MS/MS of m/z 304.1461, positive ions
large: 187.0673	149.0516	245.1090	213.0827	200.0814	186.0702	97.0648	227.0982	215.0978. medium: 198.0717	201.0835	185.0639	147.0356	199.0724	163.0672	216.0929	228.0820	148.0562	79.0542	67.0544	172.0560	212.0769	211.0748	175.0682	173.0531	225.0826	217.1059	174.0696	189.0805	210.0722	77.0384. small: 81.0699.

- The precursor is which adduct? [M+H]+
- Which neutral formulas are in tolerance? C17H22NO2P (0.0 ppm), C16H18FN3O2 (+1.7 ppm), C8H22FN5O4S (+3.9 ppm); 28 CHNOPSFCl formulas within 10 ppm
- What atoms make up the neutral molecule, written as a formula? C16H18FN3O2
- Proposed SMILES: CNC(=O)C12CCOCC1CN(c1cccc(F)c1C#N)C2
- Instrument: Bruker timsTOF Pro 2
- Collision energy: 40 eV
- Collision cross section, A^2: 164.9
